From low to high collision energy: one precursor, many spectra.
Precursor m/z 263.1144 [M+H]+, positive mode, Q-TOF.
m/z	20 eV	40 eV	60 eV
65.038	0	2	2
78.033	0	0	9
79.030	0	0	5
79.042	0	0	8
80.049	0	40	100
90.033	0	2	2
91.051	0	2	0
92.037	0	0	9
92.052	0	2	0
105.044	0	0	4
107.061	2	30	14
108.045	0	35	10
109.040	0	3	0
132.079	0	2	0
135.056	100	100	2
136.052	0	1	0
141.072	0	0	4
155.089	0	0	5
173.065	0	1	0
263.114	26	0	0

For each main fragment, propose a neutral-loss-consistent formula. 135.056 C7H7N2O+; 107.061 C6H7N2+
Molecular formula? C12H14N4O3
Please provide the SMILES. n1cnc(CC)c(C(=O)NC2CCC(=O)NC2=O)c1
